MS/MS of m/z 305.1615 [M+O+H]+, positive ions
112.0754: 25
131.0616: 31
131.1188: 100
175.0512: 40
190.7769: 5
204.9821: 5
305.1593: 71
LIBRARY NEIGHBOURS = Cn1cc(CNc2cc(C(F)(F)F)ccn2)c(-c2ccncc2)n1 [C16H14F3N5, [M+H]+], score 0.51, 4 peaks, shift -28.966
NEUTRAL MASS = 288.1586
CANDIDATE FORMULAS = C15H20N4O2 (+2.4 ppm), C12H24ClF3N2 (+4.5 ppm), C9H22F2N4O4 (-5.6 ppm); 15 CHNOPSFCl formulas within 10 ppm
FORMULA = C15H20N4O2
FRAGMENTS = 131.1188 C6H15N2O+; 131.0616 C8H7N2+; 112.0754 C6H10NO+
SMILES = CN1CCOC(CNC(=O)Cc2cnn3ccccc23)C1
NAME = N-[(4-methylmorpholin-2-yl)methyl]-2-{pyrazolo[1,5-a]pyridin-3-yl}acetamide
INSTRUMENT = Bruker timsTOF Pro 2
COLLISION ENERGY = 20 eV
CCS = 161.4
